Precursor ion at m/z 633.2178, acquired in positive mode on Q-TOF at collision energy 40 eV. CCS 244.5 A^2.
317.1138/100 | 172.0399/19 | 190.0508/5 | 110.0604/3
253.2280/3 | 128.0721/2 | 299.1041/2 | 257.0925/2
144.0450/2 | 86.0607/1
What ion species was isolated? [2M+H]+. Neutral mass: 316.1059. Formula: C16H16N2O5. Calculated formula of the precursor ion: C32H33N4O10+. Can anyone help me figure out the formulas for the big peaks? 317.1138 C16H17N2O5+, 172.0399 C10H6NO2+. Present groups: carboxylic acid; amide; benzene ring; pyridine; morpholine. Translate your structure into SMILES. [nH]1c(C(=O)N2CCOC(CC(=O)O)C2)cc2ccccc2c1=O.
